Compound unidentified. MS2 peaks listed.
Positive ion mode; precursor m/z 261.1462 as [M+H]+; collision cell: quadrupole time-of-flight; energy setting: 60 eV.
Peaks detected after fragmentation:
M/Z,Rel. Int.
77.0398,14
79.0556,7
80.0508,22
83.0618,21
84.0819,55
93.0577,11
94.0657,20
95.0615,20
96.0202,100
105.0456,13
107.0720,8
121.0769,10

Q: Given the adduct [M+H]+, what is the neutral mass? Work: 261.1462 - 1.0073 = 260.1389 Da.
14 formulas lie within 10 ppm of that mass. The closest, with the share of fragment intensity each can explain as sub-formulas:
C12H16N6O +1.4 ppm, 100%
C9H17FN6O2 -3.0 ppm, 96%
C10H21N4O2P -5.0 ppm, 96%
C11H20N2O5 +6.5 ppm, 88%
Result: C12H16N6O explains the most MS/MS signal at +1.4 ppm, RDBE 8.
Interpreting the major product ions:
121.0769 C7H9N2+, loss of C5H8N4O
105.0456 C6H5N2+, loss of C6H12N4O
96.0202 C3H2N3O+, loss of C9H15N3
95.0615 C5H7N2+, loss of C7H10N4O
94.0657 C6H8N+, loss of C6H9N5O
93.0577 C6H7N+, loss of C6H10N5O
84.0819 C5H10N+, loss of C7H7N5O; tetrahydropyridinium (piperidine type)
83.0618 C4H7N2+, loss of C8H10N4O
80.0508 C5H6N+, loss of C7H11N5O
Candidate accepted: Cn1nccc1C1CCCCN1C(=O)c1c[nH]nn1, C12H16N6O.
